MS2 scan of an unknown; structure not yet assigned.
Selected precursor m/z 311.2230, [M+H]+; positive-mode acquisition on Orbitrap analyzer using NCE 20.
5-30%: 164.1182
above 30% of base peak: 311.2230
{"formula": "C19H26N4", "groups": "tertiary amine, benzene ring, piperazine, pyrimidine", "smiles": "Cc1nc(C)nc(N2CCN(CCc3ccccc3)CC2)c1C"}
